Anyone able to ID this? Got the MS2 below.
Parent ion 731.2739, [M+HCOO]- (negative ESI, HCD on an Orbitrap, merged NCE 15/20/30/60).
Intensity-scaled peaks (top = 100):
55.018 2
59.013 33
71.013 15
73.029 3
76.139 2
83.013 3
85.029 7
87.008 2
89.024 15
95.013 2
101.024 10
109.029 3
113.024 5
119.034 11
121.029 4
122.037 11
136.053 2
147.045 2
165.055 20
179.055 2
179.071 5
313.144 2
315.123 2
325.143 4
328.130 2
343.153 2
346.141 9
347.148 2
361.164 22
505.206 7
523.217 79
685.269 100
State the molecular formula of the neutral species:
C32H46O16
Suggested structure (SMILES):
COc1cc(CC(COC2OC(CO)C(O)C(O)C2O)C(COC2OC(CO)C(O)C(O)C2O)Cc2ccc(O)c(OC)c2)ccc1O
Exam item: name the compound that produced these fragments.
Secoisolariciresinol diglucoside
